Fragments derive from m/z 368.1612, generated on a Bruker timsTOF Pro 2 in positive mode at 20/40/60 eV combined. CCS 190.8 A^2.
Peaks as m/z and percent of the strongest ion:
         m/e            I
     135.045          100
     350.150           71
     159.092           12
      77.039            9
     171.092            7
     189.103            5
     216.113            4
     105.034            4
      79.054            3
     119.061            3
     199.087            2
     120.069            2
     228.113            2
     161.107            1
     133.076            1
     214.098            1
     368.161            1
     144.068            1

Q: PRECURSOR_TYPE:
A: [M+H]+
Q: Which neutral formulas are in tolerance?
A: C20H27ClFNS (+0.7 ppm), C20H21N3O4 (+2.0 ppm), C17H28ClF2NOS (-2.4 ppm), C20H24ClF2NO (+6.7 ppm); 74 CHNOPSFCl formulas within 10 ppm
Q: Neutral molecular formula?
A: C20H21N3O4
Q: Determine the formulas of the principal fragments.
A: 350.150 C20H20N3O3+, 171.092 C11H11N2+, 159.092 C10H11N2+, 135.045 C8H7O2+, 77.039 C6H5+
Q: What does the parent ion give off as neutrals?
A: H2O (water) to 350.150
Q: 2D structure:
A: O=C(CNc1ccccc1N1CCCC1=O)NCc1ccc2c(c1)OCO2
Q: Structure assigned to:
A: N-[(1,3-dioxaindan-5-yl)methyl]-2-{[2-(2-oxopyrrolidin-1-yl)phenyl]amino}acetamide
